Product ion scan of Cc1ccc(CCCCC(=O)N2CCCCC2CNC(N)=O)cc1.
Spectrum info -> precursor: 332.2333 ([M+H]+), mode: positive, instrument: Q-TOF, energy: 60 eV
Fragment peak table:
131.086 999 C10H11+
105.071 953 C8H9+
98.097 830 C6H12N+
141.103 770 C7H13N2O+
91.055 522 C7H7+
116.063 330 C9H8+
129.071 165 C10H9+
96.082 163 C6H10N+
79.056 134 C6H7+
115.055 119 C9H7+
77.040 82 C6H5+
103.055 74 C8H7+
81.071 74 C6H9+
140.119 60 C7H14N3+
115.124 50 C6H15N2+
142.078 47 C11H10+
139.087 44 C7H11N2O+
113.108 42 C6H13N2+
85.040 28 C3H5N2O+
272.202 24 C18H26NO+
